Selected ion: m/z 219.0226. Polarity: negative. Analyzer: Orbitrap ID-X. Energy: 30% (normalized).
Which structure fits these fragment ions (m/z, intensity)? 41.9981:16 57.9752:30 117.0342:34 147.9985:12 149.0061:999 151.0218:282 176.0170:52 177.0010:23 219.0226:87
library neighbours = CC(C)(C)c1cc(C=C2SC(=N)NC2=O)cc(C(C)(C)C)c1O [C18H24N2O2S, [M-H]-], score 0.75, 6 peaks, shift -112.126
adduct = [M-H]-
formula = C10H8N2O2S
class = Phenols / 1-hydroxy-2-unsubstituted benzenoids
smiles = NC1=NC(=O)C(=Cc2ccc(O)cc2)S1
name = Z-5-(4-Hydroxybenzylidene)-2-imino-1,3-thiazolidin-4-one
